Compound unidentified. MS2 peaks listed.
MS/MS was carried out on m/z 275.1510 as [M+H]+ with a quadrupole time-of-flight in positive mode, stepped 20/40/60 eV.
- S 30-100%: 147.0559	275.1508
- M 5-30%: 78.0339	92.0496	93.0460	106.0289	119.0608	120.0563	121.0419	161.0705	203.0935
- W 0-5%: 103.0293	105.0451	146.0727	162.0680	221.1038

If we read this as [M+H]+, the neutral should be 275.1510 - 1.0073 = 274.1437 Da.
Candidates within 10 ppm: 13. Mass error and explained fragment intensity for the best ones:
C14H18N4O2 +2.7 ppm, 95%
C12H23N2O3P -3.3 ppm, 36%
C9H19ClN8 +5.8 ppm, 81%
Preferred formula C14H18N4O2 -- +2.7 ppm, RDBE 8, strongest fragment support.
Fragment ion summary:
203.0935 C10H11N4O+, loss of C4H8O
161.0705 C9H9N2O+, loss of C5H10N2O
147.0559 C8H7N2O+, loss of C6H12N2O
120.0563 C6H6N3+, loss of C8H13NO2
119.0608 C7H7N2+, loss of C7H12N2O2
93.0460 C5H5N2+, loss of C9H14N2O2
78.0339 C5H4N+, loss of C9H15N3O2
Cleaved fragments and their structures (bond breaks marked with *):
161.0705 *c1cccnc1N1CCOC(*)C1
78.0339 *c1cccnc1*
We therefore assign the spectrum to CCC1CN(c2ncccc2-c2nc(C)no2)CCO1, a compound of formula C14H18N4O2.
